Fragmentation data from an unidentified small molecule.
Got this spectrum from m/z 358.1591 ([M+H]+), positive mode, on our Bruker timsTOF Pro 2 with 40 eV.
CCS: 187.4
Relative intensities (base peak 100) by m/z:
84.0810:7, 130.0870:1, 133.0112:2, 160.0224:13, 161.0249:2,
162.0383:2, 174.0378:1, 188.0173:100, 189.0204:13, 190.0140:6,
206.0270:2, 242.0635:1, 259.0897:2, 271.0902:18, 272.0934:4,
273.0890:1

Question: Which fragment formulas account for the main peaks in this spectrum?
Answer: 271.0902 C15H15N2OS+, 188.0173 C10H6NOS+, 160.0224 C9H6NS+, 84.0810 C5H10N+
Question: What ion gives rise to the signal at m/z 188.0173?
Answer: C10H6NOS+
Question: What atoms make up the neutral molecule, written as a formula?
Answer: C19H23N3O2S
Question: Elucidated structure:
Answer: CC(C)N1C(=O)CN(C(=O)c2nc(-c3ccccc3)cs2)CC1(C)C
